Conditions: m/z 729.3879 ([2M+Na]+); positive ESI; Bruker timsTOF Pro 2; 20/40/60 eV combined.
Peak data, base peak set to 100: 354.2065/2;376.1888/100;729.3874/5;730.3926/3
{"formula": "C22H27NO3", "precursor_ion": "C44H54N2NaO6+", "fragments": "376.1888 C22H27NNaO3+"}
